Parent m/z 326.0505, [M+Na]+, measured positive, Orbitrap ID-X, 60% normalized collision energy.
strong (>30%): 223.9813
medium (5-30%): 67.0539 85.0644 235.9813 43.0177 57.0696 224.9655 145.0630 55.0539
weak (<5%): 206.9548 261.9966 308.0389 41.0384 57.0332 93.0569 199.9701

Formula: C13H13N5S2
Smiles: CSc1cccc2sc(N3CC(n4nccn4)C3)nc12
